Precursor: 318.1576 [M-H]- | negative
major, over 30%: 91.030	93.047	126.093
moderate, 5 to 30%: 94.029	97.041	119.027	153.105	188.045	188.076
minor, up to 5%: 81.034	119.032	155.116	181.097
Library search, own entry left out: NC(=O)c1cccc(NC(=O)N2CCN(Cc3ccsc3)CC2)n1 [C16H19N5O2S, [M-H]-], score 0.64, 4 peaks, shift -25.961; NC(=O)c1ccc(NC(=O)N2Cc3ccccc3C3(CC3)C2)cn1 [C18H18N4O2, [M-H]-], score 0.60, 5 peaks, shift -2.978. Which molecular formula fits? C15H21N5O3. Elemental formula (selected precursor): C15H20N5O3-. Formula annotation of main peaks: 188.045 C9H6N3O2-, 181.097 C9H13N2O2-, 155.116 C8H15N2O-, 97.041 C4H5N2O-, 94.029 C5H4NO-, 91.030 C5H3N2-, 81.034 C5H5O-. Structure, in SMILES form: CC(C)CC1C(=O)NCCN1C(=O)Nc1cccc(C(N)=O)n1. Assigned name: N-(6-carbamoylpyridin-2-yl)-2-(2-methylpropyl)-3-oxopiperazine-1-carboxamide. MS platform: Bruker timsTOF Pro 2. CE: 60 eV. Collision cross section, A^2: 180.4.
